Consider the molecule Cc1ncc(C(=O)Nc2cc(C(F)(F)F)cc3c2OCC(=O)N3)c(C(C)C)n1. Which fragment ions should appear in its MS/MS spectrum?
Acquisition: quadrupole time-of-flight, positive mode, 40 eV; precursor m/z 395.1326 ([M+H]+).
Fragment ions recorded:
94.066 58
96.082 33
122.061 50
163.087 100
285.085 22
337.082 19
375.127 28
395.134 43
